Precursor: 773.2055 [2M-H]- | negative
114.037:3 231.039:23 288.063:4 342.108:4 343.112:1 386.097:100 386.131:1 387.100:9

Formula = C19H18FN3O3S
Instrument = Bruker timsTOF Pro 2
Collision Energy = 20/40/60 eV combined
Ccs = 259.8
